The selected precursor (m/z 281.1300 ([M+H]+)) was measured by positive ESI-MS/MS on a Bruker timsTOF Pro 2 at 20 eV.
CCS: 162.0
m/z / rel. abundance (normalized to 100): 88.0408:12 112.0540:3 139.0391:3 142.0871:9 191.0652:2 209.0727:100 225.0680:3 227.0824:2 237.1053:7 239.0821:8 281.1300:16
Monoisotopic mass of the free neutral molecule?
280.1223
Ion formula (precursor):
C14H18FN2O3+
Formula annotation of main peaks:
209.0727 C10H10FN2O2+; 142.0871 C7H12NO2+; 88.0408 C3H6NO2+
m/z 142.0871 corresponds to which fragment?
C7H12NO2+
Product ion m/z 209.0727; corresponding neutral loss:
C4H8O
Neutral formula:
C14H17FN2O3
Compute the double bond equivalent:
7
Groups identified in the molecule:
amide; benzene ring; aryl fluoride
Structure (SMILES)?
CC1CCOCCN1C(=O)C(=O)Nc1cccc(F)c1
